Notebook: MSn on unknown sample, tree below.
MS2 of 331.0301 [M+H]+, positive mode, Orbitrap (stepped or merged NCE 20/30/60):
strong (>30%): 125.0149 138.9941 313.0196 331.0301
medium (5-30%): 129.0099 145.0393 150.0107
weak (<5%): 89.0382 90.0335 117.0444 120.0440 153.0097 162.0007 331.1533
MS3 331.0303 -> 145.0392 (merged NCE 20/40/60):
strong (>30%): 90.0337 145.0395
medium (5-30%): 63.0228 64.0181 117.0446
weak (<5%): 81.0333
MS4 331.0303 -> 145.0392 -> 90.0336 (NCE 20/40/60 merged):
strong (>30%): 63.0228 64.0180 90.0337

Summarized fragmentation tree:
C16H12ClN2O2S+ -(C8H7ClOS)-> C8H5N2O+ -(C2HNO)-> C6H4N+
Which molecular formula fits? C16H11ClN2O2S. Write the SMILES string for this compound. O=C(CSc1nc(=O)c2ccccc2[nH]1)c1ccc(Cl)cc1.
